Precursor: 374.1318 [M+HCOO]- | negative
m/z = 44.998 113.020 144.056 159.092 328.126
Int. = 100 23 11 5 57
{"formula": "C18H17F2N3O", "name": "3,4-DIFLUORO-N-{[1-(PROPAN-2-YL)-1H-INDAZOL-3-YL]METHYL}BENZAMIDE", "smiles": "C(NC(=O)c1ccc(F)c(F)c1)c1nn(C(C)C)c2ccccc12", "instrument": "Orbitrap ID-X", "collision_energy": "NCE 15/20/60 merged"}
